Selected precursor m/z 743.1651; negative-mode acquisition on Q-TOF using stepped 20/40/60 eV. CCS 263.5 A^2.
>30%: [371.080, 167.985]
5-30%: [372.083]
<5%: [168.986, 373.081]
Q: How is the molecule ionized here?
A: [2M-H]-
Q: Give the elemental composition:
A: C15H15F3N4O2S
Q: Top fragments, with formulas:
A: 167.985 C3HF3N3S-
Q: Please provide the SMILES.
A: C(F)(F)(F)c1nnc(NC(=O)NC(c2ccc(OC)cc2)C2CC2)s1
